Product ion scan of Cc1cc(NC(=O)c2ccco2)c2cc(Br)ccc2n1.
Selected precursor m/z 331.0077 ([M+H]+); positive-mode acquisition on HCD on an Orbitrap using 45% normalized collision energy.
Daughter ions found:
```text
> 94.0286=5 = C5H4NO+
> 95.0126=42 = C5H3O2+
> 159.0677=13
> 237.0023=2 = C10H10BrN2+
> 237.9861=100
> 262.9814=2 = C11H8BrN2O+
> 331.0075=3 = C15H12BrN2O2+
```
